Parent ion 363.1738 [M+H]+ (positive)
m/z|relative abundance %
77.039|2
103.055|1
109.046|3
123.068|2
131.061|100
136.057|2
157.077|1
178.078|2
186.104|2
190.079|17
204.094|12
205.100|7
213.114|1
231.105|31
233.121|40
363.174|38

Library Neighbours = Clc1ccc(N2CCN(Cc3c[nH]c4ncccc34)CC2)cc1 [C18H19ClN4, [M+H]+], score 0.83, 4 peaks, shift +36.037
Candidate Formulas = C17H20F2N6O (-0.4 ppm), C11H28ClFN6O2S (-0.5 ppm), C19H23F5O (-1.1 ppm), C20H19FN6 (+2.8 ppm); 72 CHNOPSFCl formulas within 10 ppm
Formula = C20H19FN6
Fragments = 233.121 C12H14FN4+, 231.105 C12H12FN4+, 131.061 C8H7N2+
Smiles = Fc1ccccc1Cc1nnc2n1CCN(Cc1ccc3cn[nH]c3c1)C2
Instrument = Bruker timsTOF Pro 2
Collision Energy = 40 eV
Ccs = 190.0
